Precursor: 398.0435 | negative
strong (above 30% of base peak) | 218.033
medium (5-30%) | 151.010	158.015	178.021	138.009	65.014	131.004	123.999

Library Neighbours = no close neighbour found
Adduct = [M+Cl]-
Neutral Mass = 363.0743
Formula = C16H9F4N5O
Smiles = c1cc(NC(=O)c2cc3nc(C(F)F)cc(C(F)F)n3n2)ccc1C#N
Instrument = Orbitrap ID-X
Collision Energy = 60% (normalized)
